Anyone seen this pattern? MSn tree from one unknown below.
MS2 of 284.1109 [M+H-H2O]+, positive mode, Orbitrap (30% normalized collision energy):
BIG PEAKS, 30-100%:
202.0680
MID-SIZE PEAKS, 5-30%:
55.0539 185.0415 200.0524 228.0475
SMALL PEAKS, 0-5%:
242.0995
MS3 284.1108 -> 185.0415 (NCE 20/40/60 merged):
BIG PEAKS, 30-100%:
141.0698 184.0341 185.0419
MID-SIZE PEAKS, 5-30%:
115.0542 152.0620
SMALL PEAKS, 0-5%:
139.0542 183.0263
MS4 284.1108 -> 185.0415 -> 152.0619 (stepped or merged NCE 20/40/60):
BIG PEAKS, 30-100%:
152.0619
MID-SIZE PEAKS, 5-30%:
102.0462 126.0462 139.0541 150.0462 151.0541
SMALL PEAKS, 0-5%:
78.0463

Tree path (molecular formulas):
C17H18NOS+ -(C5H9NO)-> C12H9S+ -(HS)-> C12H8+
- Deduce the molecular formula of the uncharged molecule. C17H19NO2S
- Report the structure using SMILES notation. O=C(CC1CC1)NCC(O)c1ccc(-c2cccs2)cc1
